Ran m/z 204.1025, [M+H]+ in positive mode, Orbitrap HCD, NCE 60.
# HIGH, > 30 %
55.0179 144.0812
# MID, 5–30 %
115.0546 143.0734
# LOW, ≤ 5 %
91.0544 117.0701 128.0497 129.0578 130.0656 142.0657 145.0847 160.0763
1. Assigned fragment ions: 144.0812 C10H10N+; 143.0734 C10H9N+; 130.0656 C9H8N+; 115.0546 C9H7+; 55.0179 C3H3O+
2. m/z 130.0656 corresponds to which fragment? C9H8N+
3. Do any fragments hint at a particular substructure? 130.0656 = indolylmethyl (quinolinium)
4. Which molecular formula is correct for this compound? C12H13NO2
5. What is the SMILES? Cc1cccc2[nH]cc(CCC(=O)O)c12
